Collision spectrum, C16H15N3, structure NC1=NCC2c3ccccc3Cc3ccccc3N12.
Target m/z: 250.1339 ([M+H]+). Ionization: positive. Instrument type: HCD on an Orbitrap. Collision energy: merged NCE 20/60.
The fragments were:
strong (>30%): 250.134
medium (5-30%): 208.113 193.089 131.061 130.065 115.054 106.065 91.054
weak (<5%): 233.108 216.081 206.097 194.097 179.086 146.072 117.057 104.050
